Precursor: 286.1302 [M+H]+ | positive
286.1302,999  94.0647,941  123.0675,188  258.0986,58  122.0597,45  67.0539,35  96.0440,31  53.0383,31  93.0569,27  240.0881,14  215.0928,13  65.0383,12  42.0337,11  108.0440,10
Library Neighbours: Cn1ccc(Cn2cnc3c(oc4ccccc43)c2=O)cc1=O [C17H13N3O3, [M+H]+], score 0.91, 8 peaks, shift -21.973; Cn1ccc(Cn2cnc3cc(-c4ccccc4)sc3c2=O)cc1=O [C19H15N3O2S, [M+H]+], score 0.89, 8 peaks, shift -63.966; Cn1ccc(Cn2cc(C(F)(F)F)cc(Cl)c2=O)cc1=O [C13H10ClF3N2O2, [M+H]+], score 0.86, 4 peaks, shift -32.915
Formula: C14H15N5O2
Fragments: 258.0986 C12H12N5O2+, 122.0597 C7H8NO+, 96.0440 C5H6NO+, 94.0647 C6H8N+
Smiles: CCn1ncc2ncn(Cc3ccn(C)c(=O)c3)c(=O)c21
Instrument: Orbitrap ID-X
Collision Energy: NCE 20/45/60 merged
